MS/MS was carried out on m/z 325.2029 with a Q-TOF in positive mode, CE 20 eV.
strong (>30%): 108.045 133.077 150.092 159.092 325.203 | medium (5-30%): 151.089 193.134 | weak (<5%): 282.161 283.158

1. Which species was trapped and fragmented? [M+H]+
2. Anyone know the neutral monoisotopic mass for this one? 324.1950
3. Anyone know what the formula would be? C19H24N4O
4. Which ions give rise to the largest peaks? 159.092 C10H11N2+, 133.077 C8H9N2+, 108.045 C6H6NO+
5. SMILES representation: CC(C)Oc1ccc(CNC(C)c2nc3ccccc3n2C)cn1
6. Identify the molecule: [1-(1-methyl-1H-1,3-benzodiazol-2-yl)ethyl]({[6-(propan-2-yloxy)pyridin-3-yl]methyl})amine
